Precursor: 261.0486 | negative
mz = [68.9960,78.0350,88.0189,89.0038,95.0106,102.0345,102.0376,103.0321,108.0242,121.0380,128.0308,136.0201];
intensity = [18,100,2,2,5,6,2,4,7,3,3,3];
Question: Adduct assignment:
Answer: [M-H]-
Question: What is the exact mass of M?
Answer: 262.0565
Question: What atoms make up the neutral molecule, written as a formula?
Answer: C10H9F3N2O3
Question: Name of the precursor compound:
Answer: 4,4,4-trifluoro-3-[(pyridin-4-yl)formamido]butanoic acid
Question: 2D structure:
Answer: O=C(O)CC(NC(=O)c1ccncc1)C(F)(F)F
Question: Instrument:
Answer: Bruker timsTOF Pro 2
Question: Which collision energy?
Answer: 60 eV
Question: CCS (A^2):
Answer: 207.6
